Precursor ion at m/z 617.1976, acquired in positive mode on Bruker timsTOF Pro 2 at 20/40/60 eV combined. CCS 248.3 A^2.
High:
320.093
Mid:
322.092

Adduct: [2M+Na]+
Formula: C14H19NO4S
Fragments: 320.093 C14H19NNaO4S+
